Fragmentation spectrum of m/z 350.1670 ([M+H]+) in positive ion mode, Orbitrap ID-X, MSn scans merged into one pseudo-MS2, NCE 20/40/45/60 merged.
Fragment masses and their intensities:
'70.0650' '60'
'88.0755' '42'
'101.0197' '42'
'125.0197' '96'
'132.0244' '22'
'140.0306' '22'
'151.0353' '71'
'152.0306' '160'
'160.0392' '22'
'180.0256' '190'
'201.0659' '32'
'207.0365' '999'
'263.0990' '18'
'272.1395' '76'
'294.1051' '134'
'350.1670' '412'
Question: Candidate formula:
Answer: C18H21F2N3O2
Question: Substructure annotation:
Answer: amide, alcohol, benzene ring, pyrazole, aryl fluoride
Question: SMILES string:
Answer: CC1(O)CN(C(=O)c2cn(C(C)(C)C)nc2-c2ccc(F)cc2F)C1
